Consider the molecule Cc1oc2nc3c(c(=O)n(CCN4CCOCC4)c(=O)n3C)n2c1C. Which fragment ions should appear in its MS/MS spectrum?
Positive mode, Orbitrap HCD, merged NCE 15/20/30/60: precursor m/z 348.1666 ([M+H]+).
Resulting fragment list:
30-100%: 261.098 [C12H13N4O3+] / 348.166 [C16H22N5O4+] | 5-30%: 164.082 / 189.077 [C9H9N4O+] / 192.077 / 217.072 [C10H9N4O2+] | 0-5%: 86.060 [C4H8NO+] / 190.097 / 217.108 [C11H13N4O+] / 218.092 / 219.088 [C10H11N4O2+] / 235.083 [C10H11N4O3+]
